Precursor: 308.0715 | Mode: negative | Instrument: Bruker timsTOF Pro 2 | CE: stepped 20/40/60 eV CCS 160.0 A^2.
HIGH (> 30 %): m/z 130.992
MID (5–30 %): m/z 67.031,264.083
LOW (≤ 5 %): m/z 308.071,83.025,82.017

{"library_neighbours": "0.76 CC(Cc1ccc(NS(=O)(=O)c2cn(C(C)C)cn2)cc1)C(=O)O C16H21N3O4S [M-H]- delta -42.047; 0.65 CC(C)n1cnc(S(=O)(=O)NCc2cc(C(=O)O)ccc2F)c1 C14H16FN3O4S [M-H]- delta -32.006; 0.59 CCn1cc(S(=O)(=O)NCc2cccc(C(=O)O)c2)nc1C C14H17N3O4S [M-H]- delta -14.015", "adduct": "[M-H]-", "formula": "C13H15N3O4S", "fragments": "264.083 C12H14N3O2S-, 130.992 C3H3N2O2S-, 67.031 C3H3N2-", "smiles": "CC(C)(C(=O)O)c1ccc(NS(=O)(=O)c2cnc[nH]2)cc1"}
